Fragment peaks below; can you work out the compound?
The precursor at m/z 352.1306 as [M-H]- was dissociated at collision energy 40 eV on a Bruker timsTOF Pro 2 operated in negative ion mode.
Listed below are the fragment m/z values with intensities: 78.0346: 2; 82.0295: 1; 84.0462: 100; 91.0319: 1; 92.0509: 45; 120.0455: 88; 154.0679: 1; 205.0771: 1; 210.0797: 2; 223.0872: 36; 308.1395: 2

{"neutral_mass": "353.1376", "precursor_ion": "C19H18N3O4-", "fragments": "223.0872 C14H11N2O-; 92.0509 C6H6N-; 84.0462 C4H6NO-", "formula": "C19H19N3O4", "rdbe": "12", "groups": "carboxylic acid; amide; lactam; benzene ring; pyridine", "smiles": "N(C(=O)c1cccc(C(=O)O)n1)C(CN1CCCC1=O)c1ccccc1"}
